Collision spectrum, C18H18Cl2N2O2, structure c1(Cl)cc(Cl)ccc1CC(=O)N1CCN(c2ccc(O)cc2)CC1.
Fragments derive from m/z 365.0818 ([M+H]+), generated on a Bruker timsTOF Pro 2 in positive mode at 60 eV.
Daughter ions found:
158.977 100 C7H5Cl2+
136.076 68 C8H10NO+
134.061 19 C8H8NO+
91.054 11 C7H7+
108.044 11 C6H6NO+
123.000 11 C7H4Cl+
122.060 8 C7H8NO+
94.041 7
116.050 6 C8H6N+
124.007 6 C7H5Cl+
106.065 5 C7H8N+
179.118 5 C10H15N2O+
107.049 5 C7H7O+
162.092 5 C10H12NO+
89.039 4 C7H5+
118.065 4 C8H8N+
120.045 4 C7H6NO+
